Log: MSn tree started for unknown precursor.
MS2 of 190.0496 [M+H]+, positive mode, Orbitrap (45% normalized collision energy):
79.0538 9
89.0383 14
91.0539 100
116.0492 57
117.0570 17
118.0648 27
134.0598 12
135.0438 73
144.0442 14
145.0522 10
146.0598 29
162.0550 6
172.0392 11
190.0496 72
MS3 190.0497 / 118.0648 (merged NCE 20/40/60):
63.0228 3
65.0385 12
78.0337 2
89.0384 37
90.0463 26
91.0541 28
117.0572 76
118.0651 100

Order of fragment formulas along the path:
C10H8NO3+, minus C2O3 gives C8H8N+
Determine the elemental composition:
C10H7NO3
What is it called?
3-(1,3-oxazol-5-yl)benzoic Acid
Which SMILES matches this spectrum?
O=C(O)c1cccc(-c2cnco2)c1
